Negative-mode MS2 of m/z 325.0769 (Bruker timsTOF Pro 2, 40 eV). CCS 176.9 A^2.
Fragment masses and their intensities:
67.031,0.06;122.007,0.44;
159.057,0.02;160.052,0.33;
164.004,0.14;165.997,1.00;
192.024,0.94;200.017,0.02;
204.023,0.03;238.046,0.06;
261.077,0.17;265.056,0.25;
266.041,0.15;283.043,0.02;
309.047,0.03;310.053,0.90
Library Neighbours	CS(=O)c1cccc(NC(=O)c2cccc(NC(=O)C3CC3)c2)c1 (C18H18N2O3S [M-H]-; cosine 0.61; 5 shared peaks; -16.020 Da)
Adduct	[M-H]-
Formula	C16H14N4O2S
Fragments	310.053 C15H10N4O2S-; 309.047 C15H9N4O2S-; 265.056 C14H9N4S-; 261.077 C15H9N4O-; 165.997 C7H4NO2S-; 122.007 C6H4NS-; 67.031 C3H3N2-
Neutral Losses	CH3 (a methyl radical) to 310.053
Groups	amide; benzene ring; pyridine; pyrazole
Smiles	CS(=O)c1ccccc1NC(=O)c1cc(-n2cccn2)ccn1
